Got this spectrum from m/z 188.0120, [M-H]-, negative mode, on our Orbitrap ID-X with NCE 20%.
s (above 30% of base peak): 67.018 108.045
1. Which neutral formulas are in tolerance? C7H8ClNO3 (0.0 ppm), C6H8NO4P (+1.0 ppm), C5H10ClF2NS (+1.2 ppm), C5H4FN3O4 (+3.7 ppm), C8H3F4N (-4.7 ppm)
2. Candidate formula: C7H8ClNO3
3. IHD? 4
4. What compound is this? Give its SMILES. Cc1noc(Cl)c1CCC(=O)O
